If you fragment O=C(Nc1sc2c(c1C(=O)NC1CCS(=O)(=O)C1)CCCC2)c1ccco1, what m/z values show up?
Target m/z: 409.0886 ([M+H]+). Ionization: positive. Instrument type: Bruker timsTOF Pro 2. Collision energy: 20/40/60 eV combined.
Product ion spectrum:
tall [>30%]	274.055
medium [5-30%]	95.013; 206.028
